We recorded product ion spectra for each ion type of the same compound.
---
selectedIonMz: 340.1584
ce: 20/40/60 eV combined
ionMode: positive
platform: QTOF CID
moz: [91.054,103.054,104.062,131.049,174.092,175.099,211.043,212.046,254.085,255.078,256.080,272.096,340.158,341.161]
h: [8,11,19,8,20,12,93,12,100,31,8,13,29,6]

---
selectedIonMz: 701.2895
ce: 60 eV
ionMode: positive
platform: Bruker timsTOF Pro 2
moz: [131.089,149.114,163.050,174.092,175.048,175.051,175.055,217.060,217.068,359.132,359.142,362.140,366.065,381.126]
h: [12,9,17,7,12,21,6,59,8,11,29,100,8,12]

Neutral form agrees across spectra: 339.1511 from 340.1584 as [M+H]+; 339.1501 from 701.2895 as [2M+Na]+.
Formula	C17H25NO4S
Fragments	from the [2M+Na]+ precursor, 362.140 C17H25NNaO4S+
Smiles	CCc1ccc(C(=O)N2CCOCC2(C)CC)cc1S(C)(=O)=O
